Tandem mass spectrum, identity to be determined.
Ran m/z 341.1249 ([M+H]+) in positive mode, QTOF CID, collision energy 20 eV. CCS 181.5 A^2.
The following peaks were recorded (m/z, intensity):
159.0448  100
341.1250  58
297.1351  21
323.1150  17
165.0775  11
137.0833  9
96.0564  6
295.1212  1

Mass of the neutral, [M+H]+ basis: 341.1249 - 1.0073 = 340.1176 Da
Entry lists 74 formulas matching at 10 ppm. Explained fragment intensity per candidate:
C10H16N10O2S -0.6 ppm, 100%
C17H16N4O4 +1.4 ppm, 100%
C14H17FN4O5 -2.0 ppm, 100%
Coverage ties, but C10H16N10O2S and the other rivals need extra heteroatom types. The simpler C17H16N4O4 is right (+1.4 ppm; RDBE 12).
Main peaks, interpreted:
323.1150 C17H15N4O3+, loss of water (H2O)
297.1351 C16H17N4O2+, loss of carbon dioxide (CO2)
165.0775 C7H9N4O+, loss of C10H8O3
159.0448 C10H7O2+, loss of C7H10N4O2
137.0833 C6H9N4+, loss of C11H8O4
Explained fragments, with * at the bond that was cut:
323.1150 *C(=O)C1Cn2c(C)nnc2CN1C(=O)c1oc2ccccc2c1C
297.1351 *C1Cn2c(C)nnc2CN1C(=O)c1oc2ccccc2c1C
159.0448 *C(=O)c1oc2ccccc2c1C
137.0833 *C1Cn2c(C)nnc2CN1*
Formula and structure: C17H16N4O4; Cc1c(C(=O)N2Cc3nnc(C)n3CC2C(=O)O)oc2ccccc12
Stereochemistry: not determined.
